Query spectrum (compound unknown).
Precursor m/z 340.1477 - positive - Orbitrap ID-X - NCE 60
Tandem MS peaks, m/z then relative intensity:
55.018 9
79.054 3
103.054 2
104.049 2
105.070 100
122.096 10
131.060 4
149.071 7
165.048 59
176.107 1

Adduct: [M+H]+
Formula: C19H21N3OS
Groups: amide, nitrile, thioether, benzene ring, pyridine
Smiles: Cc1cc(C)c(C#N)c(SCCC(=O)NCCc2ccccc2)n1
